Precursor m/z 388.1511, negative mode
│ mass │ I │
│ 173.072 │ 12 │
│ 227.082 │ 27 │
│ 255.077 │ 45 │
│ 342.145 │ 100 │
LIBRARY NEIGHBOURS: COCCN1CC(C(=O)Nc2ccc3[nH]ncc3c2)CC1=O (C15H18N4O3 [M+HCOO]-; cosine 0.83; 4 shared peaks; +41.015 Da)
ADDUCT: [M+HCOO]-
CANDIDATE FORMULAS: C18H21N3O4 (-0.9 ppm), C13H21F4N3O3 (+2.9 ppm), C11H26FN5O2S2 (+5.0 ppm), C11H26N3O7P (+6.0 ppm), C14H25N5OS2 (+8.3 ppm); 52 CHNOPSFCl formulas within 10 ppm
FORMULA: C18H21N3O4
FRAGMENTS: 342.145 C18H20N3O4-, 255.077 C14H11N2O3-, 227.082 C13H11N2O2-, 173.072 C10H9N2O-
RDBE: 10
SMILES: c1cc2oc(C3CC3)nc2cc1NC(=O)CCC(=O)N1CCOCC1
INSTRUMENT: Bruker timsTOF Pro 2
COLLISION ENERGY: 20/40/60 eV combined
CCS: 200.8
